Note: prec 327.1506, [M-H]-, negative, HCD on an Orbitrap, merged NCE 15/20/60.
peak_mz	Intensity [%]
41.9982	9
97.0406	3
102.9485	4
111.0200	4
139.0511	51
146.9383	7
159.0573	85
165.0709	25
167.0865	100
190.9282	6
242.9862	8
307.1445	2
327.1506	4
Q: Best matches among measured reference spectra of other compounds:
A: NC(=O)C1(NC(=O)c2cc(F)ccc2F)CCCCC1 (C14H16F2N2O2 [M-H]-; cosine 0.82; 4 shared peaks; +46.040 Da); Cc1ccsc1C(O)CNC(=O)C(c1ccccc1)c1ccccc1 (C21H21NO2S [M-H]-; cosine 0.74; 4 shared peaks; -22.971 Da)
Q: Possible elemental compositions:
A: C19H21FN2O2 (-2.5 ppm), C12H26F2N4S2 (+3.6 ppm), C12H21FN8S (-4.6 ppm), C21H25ClO (-4.6 ppm), C17H20F4N2 (+4.9 ppm); 23 CHNOPSFCl formulas within 5 ppm
Q: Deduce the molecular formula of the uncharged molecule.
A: C19H21FN2O2
Q: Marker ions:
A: 41.9982 = cyanate
Q: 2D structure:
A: CC(NC(=O)C(c1ccccc1)c1ccccc1)C(=O)NCCF
